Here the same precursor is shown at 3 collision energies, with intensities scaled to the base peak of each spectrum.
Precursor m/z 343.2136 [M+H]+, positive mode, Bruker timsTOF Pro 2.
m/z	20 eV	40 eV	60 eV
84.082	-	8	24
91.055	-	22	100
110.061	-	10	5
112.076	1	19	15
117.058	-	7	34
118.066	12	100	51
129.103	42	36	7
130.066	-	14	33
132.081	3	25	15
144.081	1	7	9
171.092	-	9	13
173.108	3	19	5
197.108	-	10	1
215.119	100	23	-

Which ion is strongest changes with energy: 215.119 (C13H15N2O+) at the low end, 91.055 (C7H7+) at the high end.
{"fragments": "215.119 C13H15N2O+; 197.108 C13H13N2+; 173.108 C11H13N2+; 171.092 C11H11N2+; 132.081 C9H10N+; 130.066 C9H8N+; 129.103 C6H13N2O+; 118.066 C8H8N+", "formula": "C19H26N4O2", "smiles": "Cc1noc(C)c1CNc1ccccc1CN1CCCC(C(N)=O)C1"}
